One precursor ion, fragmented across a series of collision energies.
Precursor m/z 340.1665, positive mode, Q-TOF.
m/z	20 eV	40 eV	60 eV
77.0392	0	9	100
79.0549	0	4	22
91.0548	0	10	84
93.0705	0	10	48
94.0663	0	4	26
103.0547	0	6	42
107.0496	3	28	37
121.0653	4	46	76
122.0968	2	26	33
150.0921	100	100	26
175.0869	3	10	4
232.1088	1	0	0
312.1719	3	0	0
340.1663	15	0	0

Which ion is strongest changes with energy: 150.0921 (C9H12NO+) at the low end, 77.0392 (C6H5+) at the high end.
What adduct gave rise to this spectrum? [M+H]+
Which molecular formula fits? C19H21N3O3
Give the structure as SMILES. COc1cc(-c2noc(CN3CCCc4occc4C3)n2)ccc1C
Compound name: 5-({4H,5H,6H,7H,8H-furo[3,2-c]azepin-5-yl}methyl)-3-(3-methoxy-4-methylphenyl)-1,2,4-oxadiazole
